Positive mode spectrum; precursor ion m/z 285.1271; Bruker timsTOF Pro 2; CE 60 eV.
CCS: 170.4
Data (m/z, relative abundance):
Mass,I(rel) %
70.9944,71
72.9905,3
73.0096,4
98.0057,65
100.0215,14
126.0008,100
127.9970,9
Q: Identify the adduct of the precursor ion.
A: [M+H]+
Q: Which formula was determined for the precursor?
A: C13H21N2O3S+
Q: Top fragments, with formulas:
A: 126.0008 C5H4NOS+; 100.0215 C4H6NS+; 98.0057 C4H4NS+
Q: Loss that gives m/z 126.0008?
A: C8H17NO2
Q: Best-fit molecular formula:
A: C13H20N2O3S
Q: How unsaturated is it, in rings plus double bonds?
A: 5
Q: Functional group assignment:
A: ester, amide, thiazole
Q: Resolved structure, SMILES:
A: CCOC(=O)C(C)(NC(=O)c1scnc1C)C(C)C
